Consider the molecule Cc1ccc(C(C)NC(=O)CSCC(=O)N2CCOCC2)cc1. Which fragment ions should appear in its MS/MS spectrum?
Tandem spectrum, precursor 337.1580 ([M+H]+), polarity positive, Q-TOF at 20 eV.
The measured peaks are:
mz: [119.0862, 174.0590, 202.0539, 219.0808, 337.1600]
h: [100, 13, 55, 60, 5]
ion: ["C9H11+", "C7H12NO2S+", "C8H12NO3S+", null, "C17H25N2O3S+"]
CCS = 184.7
